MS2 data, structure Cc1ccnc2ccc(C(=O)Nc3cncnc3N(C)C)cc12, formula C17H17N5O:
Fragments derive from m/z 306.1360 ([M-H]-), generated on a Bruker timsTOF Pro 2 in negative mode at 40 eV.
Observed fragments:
strong (>30%): 142.0662 [C10H8N-] 149.0473 [C6H5N4O-] 306.1376 [C17H16N5O-]
medium (5-30%): 148.0379 [C6H4N4O-] 163.0608 273.1032 [C16H11N5-]
weak (<5%): 119.0377 [C5H3N4-] 134.0241
CCS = 177.1
